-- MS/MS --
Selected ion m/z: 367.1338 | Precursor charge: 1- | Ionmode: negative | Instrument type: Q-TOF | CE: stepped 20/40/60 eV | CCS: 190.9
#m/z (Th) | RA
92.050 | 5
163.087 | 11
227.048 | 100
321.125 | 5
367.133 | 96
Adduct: [M-H]-
Candidate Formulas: C17H30ClFOS2 (0.0 ppm), C17H24N2O5S (+1.3 ppm), C16H26ClFO6 (+2.4 ppm); 99 CHNOPSFCl formulas within 10 ppm
Formula: C17H24N2O5S
Precursor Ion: C17H23N2O5S-
Groups: carboxylic acid; amide; sulfonamide; benzene ring
Smiles: CN(C)C(=O)c1cccc(S(=O)(=O)NCC2CCC(C(=O)O)CC2)c1
